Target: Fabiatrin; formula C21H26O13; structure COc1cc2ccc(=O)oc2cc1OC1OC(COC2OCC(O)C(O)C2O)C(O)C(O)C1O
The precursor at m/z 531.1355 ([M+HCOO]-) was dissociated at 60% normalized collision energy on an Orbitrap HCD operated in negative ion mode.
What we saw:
- above 30% of base peak: 191.034 / 176.011
- below 5%: 148.016
